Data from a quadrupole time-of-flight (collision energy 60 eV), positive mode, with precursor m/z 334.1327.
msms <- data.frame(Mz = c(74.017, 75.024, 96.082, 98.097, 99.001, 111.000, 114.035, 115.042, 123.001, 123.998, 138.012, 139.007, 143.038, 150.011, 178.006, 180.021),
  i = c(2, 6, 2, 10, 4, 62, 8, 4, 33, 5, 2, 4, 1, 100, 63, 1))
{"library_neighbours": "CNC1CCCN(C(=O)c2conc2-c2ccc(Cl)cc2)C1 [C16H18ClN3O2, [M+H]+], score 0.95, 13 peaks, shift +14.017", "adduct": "[M+H]+", "candidate_formulas": "C17H20ClN3O2 (+3.1 ppm), C14H24Cl2F3N (+4.9 ppm), C13H26Cl2FNO3 (-5.9 ppm); 57 CHNOPSFCl formulas within 10 ppm", "formula": "C17H20ClN3O2", "fragments": "178.006 C9H5ClNO+, 150.011 C8H5ClN+, 115.042 C8H5N+, 114.035 C8H4N+, 111.000 C6H4Cl+, 98.097 C6H12N+, 75.024 C6H3+", "smiles": "CNCC1CCCN(C(=O)c2conc2-c2ccc(Cl)cc2)C1"}
